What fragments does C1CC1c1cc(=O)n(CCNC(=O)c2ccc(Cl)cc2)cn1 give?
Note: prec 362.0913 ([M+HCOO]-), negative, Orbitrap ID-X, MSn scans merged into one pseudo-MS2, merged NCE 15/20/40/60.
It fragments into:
# <5%
41.998; 44.998; 67.006; 94.017
# 5-30%
65.040
# >30%
135.056; 316.086
